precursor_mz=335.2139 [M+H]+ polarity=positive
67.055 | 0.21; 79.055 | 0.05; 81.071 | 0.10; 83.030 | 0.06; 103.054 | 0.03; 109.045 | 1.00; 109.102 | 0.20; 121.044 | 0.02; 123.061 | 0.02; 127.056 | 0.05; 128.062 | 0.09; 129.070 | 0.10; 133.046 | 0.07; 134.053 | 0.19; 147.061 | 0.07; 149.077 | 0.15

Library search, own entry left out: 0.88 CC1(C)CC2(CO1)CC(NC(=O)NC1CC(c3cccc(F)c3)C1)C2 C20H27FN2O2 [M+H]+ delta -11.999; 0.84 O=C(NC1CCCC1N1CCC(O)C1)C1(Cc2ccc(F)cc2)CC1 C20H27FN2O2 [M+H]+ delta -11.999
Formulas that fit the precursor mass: C16H28F2N2O3 (-0.5 ppm), C19H27FN2O2 (+2.9 ppm), C22H26N2O (+6.3 ppm), C14H25F3N6 (-7.9 ppm), C14H30N4O3S (+8.3 ppm); 21 CHNOPSFCl formulas within 10 ppm
Molecular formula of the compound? C19H27FN2O2
Peak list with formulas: 149.077 C10H10F+, 134.053 C9H7F+, 109.102 C8H13+, 109.045 C7H6F+, 67.055 C5H7+
Telltale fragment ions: 109.045 = fluorobenzyl
Annotated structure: O=C(NCCC1CCCCC1O)NC1CC(c2ccccc2F)C1
MS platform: Bruker timsTOF Pro 2
Which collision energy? 60 eV
CCS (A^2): 187.9
